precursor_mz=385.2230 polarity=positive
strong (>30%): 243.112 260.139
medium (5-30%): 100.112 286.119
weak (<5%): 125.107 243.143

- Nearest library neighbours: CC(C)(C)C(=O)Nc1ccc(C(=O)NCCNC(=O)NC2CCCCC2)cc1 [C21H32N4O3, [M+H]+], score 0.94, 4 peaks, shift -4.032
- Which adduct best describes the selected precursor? [M+H]+
- Molecular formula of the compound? C21H28N4O3
- SMILES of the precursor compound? C(CNC(=O)NC1CCCCC1)n1nc(-c2ccc(OCC)cc2)ccc1=O
- Instrument: Orbitrap ID-X
- Energy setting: NCE 20
